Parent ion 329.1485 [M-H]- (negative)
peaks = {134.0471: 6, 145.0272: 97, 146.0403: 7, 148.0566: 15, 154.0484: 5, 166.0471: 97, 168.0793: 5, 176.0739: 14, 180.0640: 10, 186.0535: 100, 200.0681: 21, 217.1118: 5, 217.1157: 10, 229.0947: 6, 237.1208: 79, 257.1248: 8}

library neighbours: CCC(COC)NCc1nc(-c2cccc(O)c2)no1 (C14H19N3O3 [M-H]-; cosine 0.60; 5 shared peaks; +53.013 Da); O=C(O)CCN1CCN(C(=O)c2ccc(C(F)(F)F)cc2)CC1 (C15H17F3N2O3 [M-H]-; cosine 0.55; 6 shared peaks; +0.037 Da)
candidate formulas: C16H21F3N2O2 (+0.8 ppm), C14H26N4OS2 (+2.9 ppm), C12H28FN2O3PS (+4.7 ppm), C11H24F2N4O3S (+6.2 ppm), C10H24ClFN6O3 (-7.5 ppm); 45 CHNOPSFCl formulas within 10 ppm
formula: C16H21F3N2O2
fragments: 257.1248 C13H16F3N2-, 237.1208 C13H15F2N2-, 200.0681 C10H9F3N-, 186.0535 C9H7F3N-, 166.0471 C9H6F2N-, 148.0566 C9H7FN-, 146.0403 C9H5FN-, 145.0272 C7H4F3-
rdbe: 6
smiles: O=C(O)CCN1CCCN(Cc2ccc(C(F)(F)F)cc2)CC1
instrument: Bruker timsTOF Pro 2
collision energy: 40 eV
ccs: 176.0
